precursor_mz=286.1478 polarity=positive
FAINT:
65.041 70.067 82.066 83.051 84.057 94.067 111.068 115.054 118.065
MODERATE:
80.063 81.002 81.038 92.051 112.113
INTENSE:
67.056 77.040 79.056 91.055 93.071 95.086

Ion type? [M+H]+. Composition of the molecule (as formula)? C14H23NO3S. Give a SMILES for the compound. CS(=O)(=O)CC1(CC(=O)NC(C2CC2)C2CC2)CC1. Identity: N-(dicyclopropylmethyl)-2-[1-(methanesulfonylmethyl)cyclopropyl]acetamide. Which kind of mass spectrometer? Bruker timsTOF Pro 2. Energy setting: 60 eV. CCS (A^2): 165.6.
